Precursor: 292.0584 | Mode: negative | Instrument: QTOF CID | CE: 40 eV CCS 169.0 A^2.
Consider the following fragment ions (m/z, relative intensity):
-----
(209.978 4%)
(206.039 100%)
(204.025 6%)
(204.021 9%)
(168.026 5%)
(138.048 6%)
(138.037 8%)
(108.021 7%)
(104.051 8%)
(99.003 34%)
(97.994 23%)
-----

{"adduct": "[M-H]-", "neutral_mass": "293.0657", "precursor_ion": "C13H14N3OS2-", "fragments": "138.037 C7H8NS-, 99.003 C3H3N2S-, 97.994 C3H2N2S-", "formula": "C13H15N3OS2", "rdbe": "8", "groups": "amide; tertiary amine; thiophene; thiazole", "smiles": "O=C(CN(Cc1ccsc1)C1CC1)Nc1nccs1"}
